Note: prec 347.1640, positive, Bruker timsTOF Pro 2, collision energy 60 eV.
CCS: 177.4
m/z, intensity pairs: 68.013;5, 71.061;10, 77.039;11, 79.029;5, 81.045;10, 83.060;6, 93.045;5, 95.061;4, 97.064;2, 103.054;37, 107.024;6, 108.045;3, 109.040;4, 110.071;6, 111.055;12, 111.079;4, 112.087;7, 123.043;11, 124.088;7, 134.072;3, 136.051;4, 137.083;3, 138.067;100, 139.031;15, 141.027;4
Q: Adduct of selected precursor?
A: [M+H]+
Q: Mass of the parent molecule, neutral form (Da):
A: 346.1560
Q: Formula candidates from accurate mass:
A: C14H24FN4O3P (-0.8 ppm), C18H23ClN4O (+2.0 ppm), C15H29ClF2O2S (+6.5 ppm), C19H26N2S2 (+8.6 ppm); 65 CHNOPSFCl formulas within 10 ppm
Q: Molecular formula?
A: C18H23ClN4O
Q: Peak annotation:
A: 139.031 C8H8Cl+; 138.067 C6H8N3O+; 103.054 C8H7+
Q: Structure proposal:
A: Cc1nn(C)c(N)c1C(=O)N(CCc1ccc(Cl)cc1)CC1CC1
